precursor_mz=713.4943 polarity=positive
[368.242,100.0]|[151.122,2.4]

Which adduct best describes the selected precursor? [2M+Na]+. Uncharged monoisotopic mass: 345.2529. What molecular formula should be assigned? C19H31N5O. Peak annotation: 368.242 C19H31N5NaO+. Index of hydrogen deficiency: 7. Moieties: tertiary amine, urea, pyridine, piperidine, pyrrolidine. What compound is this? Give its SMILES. CN(C)CC1CCN(C(=O)NC2CCN(Cc3ccncc3)CC2)C1. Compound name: 3-[(dimethylamino)methyl]-N-{1-[(pyridin-4-yl)methyl]piperidin-4-yl}pyrrolidine-1-carboxamide. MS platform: Bruker timsTOF Pro 2. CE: stepped 20/40/60 eV. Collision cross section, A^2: 272.4.
